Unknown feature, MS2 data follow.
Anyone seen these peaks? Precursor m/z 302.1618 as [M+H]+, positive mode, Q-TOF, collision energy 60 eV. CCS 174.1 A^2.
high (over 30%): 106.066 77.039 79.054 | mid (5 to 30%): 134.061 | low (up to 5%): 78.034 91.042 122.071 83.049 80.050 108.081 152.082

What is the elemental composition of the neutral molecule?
C15H19N5O2
Deduced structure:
Cc1ccc(C(=O)NCC2CCOC2c2ncn[nH]2)c(C)n1
